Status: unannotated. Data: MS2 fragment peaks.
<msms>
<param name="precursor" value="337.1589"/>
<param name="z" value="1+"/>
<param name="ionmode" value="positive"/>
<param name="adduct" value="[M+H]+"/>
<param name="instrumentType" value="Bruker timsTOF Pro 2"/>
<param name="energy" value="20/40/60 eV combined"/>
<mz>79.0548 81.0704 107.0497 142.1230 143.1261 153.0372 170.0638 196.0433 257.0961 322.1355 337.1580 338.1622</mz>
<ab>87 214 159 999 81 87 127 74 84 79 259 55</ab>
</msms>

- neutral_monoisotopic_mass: 336.1508
- Ion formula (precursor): C17H25N2O3S+
- Which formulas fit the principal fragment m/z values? 170.0638 C8H12NOS+; 142.1230 C8H16NO+; 107.0497 C7H7O+; 81.0704 C6H9+; 79.0548 C6H7+
- m/z 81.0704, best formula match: C6H9+
- From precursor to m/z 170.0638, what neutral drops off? C9H13NO2
- Which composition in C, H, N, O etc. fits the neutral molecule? C17H24N2O3S
- Double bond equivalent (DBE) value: 7
- What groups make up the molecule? urea, benzene ring, morpholine
- What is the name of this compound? N-[(4-methanesulfinylphenyl)methyl]-6-oxa-9-azaspiro[4.5]decane-9-carboxamide
- Which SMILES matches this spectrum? CS(=O)c1ccc(CNC(=O)N2CCOC3(CCCC3)C2)cc1
